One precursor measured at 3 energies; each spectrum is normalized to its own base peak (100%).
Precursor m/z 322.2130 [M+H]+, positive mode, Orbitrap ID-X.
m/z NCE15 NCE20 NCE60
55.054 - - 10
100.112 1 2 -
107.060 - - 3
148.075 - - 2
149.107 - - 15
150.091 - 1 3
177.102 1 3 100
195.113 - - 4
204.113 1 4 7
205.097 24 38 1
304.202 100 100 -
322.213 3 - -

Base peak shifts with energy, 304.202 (C17H26N3O2+) first, then 177.102 (C10H13N2O+) at the top of the ramp.
formula	C17H27N3O3
smiles	CCC(C)C(CO)NC(=O)Cn1nc2c(cc1=O)CCCCC2
